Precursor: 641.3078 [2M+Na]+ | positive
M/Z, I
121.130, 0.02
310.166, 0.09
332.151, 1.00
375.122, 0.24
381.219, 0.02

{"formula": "C17H19N5O", "instrument": "Bruker timsTOF Pro 2", "collision_energy": "20/40/60 eV combined", "ccs": "248.3"}
